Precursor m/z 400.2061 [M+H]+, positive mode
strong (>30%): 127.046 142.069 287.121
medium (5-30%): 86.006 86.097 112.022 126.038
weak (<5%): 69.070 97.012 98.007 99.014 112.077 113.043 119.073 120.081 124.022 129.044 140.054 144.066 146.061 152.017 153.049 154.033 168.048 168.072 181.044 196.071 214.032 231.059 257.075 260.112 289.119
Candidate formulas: C22H29N3O2S (+1.9 ppm), C14H25N9O5 (+2.4 ppm), C24H27F2NO2 (-5.4 ppm), C12H24F3N9O3 (+8.5 ppm), C19H30ClF4NO (+9.1 ppm); 77 CHNOPSFCl formulas within 10 ppm
Give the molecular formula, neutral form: C22H29N3O2S
Annotate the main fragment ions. 287.121 C16H19N2OS+; 142.069 C7H12NS+; 127.046 C6H9NS+
Deduced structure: CC(C)(C)c1ncsc1C(=O)NC(Cc1ccccc1)C(=O)N1CCCCC1
Instrument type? Bruker timsTOF Pro 2
Collision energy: 60 eV
CCS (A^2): 200.7
